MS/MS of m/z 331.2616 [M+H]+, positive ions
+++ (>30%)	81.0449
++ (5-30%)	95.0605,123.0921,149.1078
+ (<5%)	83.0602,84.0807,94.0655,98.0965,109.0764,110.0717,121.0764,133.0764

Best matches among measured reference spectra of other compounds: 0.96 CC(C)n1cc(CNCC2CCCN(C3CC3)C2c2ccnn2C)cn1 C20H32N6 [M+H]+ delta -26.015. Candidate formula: C18H30N6. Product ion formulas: 149.1078 C9H13N2+; 123.0921 C7H11N2+; 110.0717 C5H8N3+; 95.0605 C5H7N2+; 81.0449 C4H5N2+. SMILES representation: CC(C)n1cc(CNCC2CCCN(C)C2c2ccnn2C)cn1. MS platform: Bruker timsTOF Pro 2. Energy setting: 60 eV. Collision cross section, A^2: 184.5.
